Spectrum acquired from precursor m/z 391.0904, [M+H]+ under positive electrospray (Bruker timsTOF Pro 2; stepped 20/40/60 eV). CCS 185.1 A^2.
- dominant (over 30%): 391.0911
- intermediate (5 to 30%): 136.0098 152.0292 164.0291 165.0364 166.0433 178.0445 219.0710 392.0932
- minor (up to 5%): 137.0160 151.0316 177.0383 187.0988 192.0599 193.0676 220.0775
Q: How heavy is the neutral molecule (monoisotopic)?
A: 390.0820
Q: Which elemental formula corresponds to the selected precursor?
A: C17H19N4O3S2+
Q: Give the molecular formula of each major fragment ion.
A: 219.0710 C10H11N4S+, 178.0445 C8H8N3S+, 164.0291 C7H6N3S+, 152.0292 C6H6N3S+, 136.0098 C6H4N2S+
Q: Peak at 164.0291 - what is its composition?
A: C7H6N3S+
Q: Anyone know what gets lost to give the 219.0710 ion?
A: C7H8O3S
Q: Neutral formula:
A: C17H18N4O3S2
Q: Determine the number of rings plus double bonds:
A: 11
Q: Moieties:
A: methoxy, aniline nitrogen, sulfonamide, benzene ring, piperazine, thiophene, pyrimidine
Q: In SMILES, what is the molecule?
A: COc1ccccc1S(=O)(=O)N1CCN(c2ncnc3ccsc23)CC1
